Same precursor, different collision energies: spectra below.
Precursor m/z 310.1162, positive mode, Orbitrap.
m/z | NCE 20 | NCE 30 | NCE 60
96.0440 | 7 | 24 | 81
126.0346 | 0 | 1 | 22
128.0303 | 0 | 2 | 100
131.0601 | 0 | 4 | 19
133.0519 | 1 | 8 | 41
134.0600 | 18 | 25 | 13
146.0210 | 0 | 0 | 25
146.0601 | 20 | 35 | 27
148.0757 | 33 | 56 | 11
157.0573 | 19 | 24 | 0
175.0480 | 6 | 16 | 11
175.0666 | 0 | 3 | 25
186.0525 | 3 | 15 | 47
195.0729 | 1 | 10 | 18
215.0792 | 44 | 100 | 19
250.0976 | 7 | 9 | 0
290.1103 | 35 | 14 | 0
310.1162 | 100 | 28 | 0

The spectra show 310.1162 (C15H15F3N3O+) as the strongest signal at low energy, with 128.0303 (C6H4F2N+) taking its place at high energy.
Precursor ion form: [M+H]+
Elemental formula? C15H14F3N3O
2D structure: FC(F)(F)c1cccnc1N1CC(COc2cccnc2)C1
